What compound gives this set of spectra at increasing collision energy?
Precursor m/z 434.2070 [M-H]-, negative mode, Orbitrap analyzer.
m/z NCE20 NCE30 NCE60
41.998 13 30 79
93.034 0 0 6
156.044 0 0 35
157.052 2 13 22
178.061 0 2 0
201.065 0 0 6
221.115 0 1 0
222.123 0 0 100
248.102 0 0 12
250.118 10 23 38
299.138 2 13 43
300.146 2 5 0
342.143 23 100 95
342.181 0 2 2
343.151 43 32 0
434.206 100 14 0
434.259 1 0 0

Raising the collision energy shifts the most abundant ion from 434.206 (C25H28N3O4-) to 222.123 (C11H16N3O2-).
{"formula": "C25H29N3O4", "name": "4-(4-(benzyloxy)phenyl)-6-(3-isopropoxypropyl)-3,4,6,7-tetrahydro-1H-pyrrolo(3,4-d)pyrimidine-2,5-dione", "smiles": "CC(C)OCCCN1CC2=C(C1=O)C(c1ccc(OCc3ccccc3)cc1)NC(=O)N2"}
